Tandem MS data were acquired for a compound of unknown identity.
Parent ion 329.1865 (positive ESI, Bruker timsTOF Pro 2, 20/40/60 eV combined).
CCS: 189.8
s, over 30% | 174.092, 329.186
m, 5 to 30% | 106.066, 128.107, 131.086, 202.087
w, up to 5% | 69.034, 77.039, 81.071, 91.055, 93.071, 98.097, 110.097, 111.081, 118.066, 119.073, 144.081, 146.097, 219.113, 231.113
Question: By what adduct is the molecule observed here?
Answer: [M+H]+
Question: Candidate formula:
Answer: C19H24N2O3
Question: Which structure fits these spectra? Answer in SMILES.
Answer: O=C(Cc1ccc(N2CCCC2=O)cc1)N1CC2(CCOCC2)C1
Question: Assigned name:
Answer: 1-[4-(2-{7-oxa-2-azaspiro[3.5]nonan-2-yl}-2-oxoethyl)phenyl]pyrrolidin-2-one
